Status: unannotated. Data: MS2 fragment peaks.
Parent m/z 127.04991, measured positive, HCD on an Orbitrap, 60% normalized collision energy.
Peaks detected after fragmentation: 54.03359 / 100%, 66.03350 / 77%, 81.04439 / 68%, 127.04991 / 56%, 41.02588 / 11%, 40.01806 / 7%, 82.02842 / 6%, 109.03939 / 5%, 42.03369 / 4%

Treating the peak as [M+H]+ leaves a neutral of 127.04991 - 1.0073 = 126.0426 Da.
Exactly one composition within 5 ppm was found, C5H6N2O2, at -2.3 ppm and RDBE 4.
What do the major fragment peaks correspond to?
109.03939 C5H5N2O+, loss of water (H2O)
81.04439 C4H5N2+, loss of formic acid (or H2O + CO) (CH2O2)
66.03350 C4H4N+, loss of CH3NO2
Portions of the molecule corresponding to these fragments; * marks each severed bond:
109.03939 *C(=O)c1cnc(C)[nH]1
81.04439 *c1cnc(C)[nH]1
Biosynthetic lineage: Alkaloids > Histidine alkaloids
Compound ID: 2-Methyl-1H-imidazole-4-carboxylic acid; molecular formula C5H6N2O2; SMILES Cc1ncc(C(=O)O)[nH]1
